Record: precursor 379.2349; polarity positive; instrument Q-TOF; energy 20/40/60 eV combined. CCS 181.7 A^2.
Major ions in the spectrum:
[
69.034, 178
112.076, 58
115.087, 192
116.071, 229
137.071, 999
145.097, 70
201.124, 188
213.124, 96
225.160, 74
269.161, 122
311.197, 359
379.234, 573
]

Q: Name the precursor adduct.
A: [M+H]+
Q: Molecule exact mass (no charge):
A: 378.2267
Q: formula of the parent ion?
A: C19H31N4O4+
Q: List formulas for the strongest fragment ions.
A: 311.197 C16H27N2O4+; 269.161 C12H21N4O3+; 213.124 C10H17N2O3+; 201.124 C9H17N2O3+; 137.071 C7H9N2O+; 116.071 C5H10NO2+; 115.087 C5H11N2O+; 69.034 C4H5O+
Q: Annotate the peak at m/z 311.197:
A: C16H27N2O4+
Q: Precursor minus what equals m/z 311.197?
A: C3H4N2
Q: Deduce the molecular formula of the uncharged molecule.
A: C19H30N4O4
Q: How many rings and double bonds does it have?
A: 7
Q: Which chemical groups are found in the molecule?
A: amide, methoxy, pyrazole
Q: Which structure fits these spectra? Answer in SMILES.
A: COCC(=O)N1CCN(C(=O)CC(C)n2cccn2)CCC12CCOCC2
